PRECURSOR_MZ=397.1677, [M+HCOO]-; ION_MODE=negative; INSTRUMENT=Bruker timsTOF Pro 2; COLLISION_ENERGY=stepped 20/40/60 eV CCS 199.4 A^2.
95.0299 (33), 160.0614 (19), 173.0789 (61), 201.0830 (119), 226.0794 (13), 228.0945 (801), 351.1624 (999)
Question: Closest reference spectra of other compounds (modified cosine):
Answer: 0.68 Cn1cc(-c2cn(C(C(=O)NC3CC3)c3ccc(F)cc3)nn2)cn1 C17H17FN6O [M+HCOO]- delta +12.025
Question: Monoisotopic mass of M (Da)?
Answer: 352.1699
Question: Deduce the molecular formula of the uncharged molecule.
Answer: C20H21FN4O
Question: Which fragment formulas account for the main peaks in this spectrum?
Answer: 351.1624 C20H20FN4O-, 228.0945 C13H11FN3-, 201.0830 C12H10FN2-, 95.0299 C6H4F-
Question: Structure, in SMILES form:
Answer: O=C(NC1CC=CCC1)N1CCc2nnc(-c3cccc(F)c3)cc2C1
Question: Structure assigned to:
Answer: N-(cyclohex-3-en-1-yl)-3-(3-fluorophenyl)-5H,6H,7H,8H-pyrido[4,3-c]pyridazine-6-carboxamide
